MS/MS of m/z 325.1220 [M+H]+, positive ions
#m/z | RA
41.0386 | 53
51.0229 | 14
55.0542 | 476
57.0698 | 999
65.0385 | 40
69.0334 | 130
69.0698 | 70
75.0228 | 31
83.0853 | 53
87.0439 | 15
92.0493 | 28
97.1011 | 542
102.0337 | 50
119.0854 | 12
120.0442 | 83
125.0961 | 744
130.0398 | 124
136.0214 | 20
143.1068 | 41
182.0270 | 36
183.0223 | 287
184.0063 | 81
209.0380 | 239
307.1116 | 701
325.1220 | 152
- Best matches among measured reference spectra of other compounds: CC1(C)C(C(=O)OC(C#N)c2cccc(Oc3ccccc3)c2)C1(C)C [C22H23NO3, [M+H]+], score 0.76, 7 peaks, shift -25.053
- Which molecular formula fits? C15H20N2O4S
- Key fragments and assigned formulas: 307.1116 C15H19N2O3S+; 209.0380 C9H9N2O2S+; 183.0223 C7H7N2O2S+; 125.0961 C8H13O+; 97.1011 C7H13+; 69.0334 C4H5O+; 57.0698 C4H9+; 55.0542 C4H7+
- List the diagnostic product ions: 57.0698 = butyl cation
- Which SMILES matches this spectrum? C(#N)c1ccccc1S(=O)(=O)NC(CC(=O)O)CC(C)(C)C
- Instrument: Orbitrap ID-X, MSn scans merged into one pseudo-MS2
- Collision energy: merged NCE 20/30/40/60
